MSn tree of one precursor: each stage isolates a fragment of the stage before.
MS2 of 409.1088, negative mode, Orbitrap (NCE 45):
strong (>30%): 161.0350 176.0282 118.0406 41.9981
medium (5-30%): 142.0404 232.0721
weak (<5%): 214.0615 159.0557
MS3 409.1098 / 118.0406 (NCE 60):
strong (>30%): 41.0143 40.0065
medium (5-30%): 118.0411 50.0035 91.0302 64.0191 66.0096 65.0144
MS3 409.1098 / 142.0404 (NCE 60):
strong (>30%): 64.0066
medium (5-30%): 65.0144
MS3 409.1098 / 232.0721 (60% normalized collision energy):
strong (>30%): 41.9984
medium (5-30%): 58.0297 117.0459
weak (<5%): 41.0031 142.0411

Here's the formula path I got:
C19H17N6O3S-, minus C8H7N3S gives C11H10N3O3-
{"adduct": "[M-H]-", "formula": "C19H18N6O3S", "smiles": "NC(=O)CCNC(=O)c1ccc(NC(=O)c2csc(Nc3ccccn3)n2)cc1"}
